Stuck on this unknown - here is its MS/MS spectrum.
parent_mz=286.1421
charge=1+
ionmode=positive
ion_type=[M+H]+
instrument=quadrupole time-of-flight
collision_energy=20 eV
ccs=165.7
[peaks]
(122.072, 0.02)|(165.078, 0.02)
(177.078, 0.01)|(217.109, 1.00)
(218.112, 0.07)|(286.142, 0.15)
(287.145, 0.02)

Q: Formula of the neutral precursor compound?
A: C13H15N7O
Q: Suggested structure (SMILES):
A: O=c1cc(CN2CCCC2c2ncn[nH]2)[nH]c2ccnn12
